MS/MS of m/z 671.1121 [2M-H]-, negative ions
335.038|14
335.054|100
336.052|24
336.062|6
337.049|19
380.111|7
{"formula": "C15H16N2O3S2", "instrument": "Bruker timsTOF Pro 2", "collision_energy": "20 eV", "ccs": "252.7"}
